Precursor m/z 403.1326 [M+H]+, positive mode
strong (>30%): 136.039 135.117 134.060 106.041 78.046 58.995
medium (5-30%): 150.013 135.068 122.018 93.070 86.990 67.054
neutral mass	402.1249
formula	C20H22N2O5S
rdbe	11
groups	ester, secondary amine, nitro, thioether, benzene ring
smiles	CCOC(=O)C1CSC(Cc2ccc(OCc3ccc([N+](=O)[O-])cc3)cc2)N1
instrument	Orbitrap ID-X
collision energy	NCE 60%
